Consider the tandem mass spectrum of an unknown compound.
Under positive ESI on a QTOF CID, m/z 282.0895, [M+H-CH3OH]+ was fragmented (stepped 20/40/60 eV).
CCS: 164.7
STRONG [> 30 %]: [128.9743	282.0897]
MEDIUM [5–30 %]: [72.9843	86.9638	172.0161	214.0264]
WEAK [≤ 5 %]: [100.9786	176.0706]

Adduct [M+H-CH3OH]+ -> M = 282.0895 + 31.0189 = 313.1084 Da
Elemental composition C15H20ClNO4 (+1.1 ppm, RDBE 6), picked from 46 formulas within 10 ppm.
Peak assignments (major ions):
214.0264 C9H9ClNO3+, loss of C5H8
172.0161 C7H7ClNO2+, loss of C7H10O
128.9743 C5H2ClO2+, loss of C9H15NO
72.9843 C3H2Cl+, loss of C11H15NO3
Substructures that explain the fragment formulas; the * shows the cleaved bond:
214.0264 *C1COCCN1C(=O)c1ccoc1Cl
172.0161 *CCN(*)C(=O)c1ccoc1Cl
128.9743 *C(=O)c1ccoc1Cl
The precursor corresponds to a C15H20ClNO4 species with structure COC1CCCC1C1COCCN1C(=O)c1ccoc1Cl.
